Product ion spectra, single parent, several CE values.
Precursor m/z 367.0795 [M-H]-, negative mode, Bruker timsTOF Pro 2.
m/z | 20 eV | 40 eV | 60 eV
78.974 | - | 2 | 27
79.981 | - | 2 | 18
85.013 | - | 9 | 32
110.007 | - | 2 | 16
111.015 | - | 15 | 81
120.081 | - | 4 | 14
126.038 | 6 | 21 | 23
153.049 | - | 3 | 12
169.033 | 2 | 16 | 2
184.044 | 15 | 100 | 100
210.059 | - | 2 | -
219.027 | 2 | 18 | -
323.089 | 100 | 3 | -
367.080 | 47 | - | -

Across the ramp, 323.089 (C15H19N2O2S2-) is the base peak at the low end and 184.044 (C8H10NO2S-) at the high end.
Question: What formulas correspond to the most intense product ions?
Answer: 323.089 C15H19N2O2S2-; 184.044 C8H10NO2S-; 169.033 C8H9O2S-; 153.049 C7H9N2S-; 126.038 C6H8NS-; 111.015 C5H5NS-; 110.007 C5H4NS-; 79.981 H2NO2S-
Question: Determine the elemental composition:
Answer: C16H20N2O4S2
Question: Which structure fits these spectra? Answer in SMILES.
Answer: c1(C)cc(C)c(S(=O)(=O)NCCc2sc(C)nc2C)cc1C(=O)O
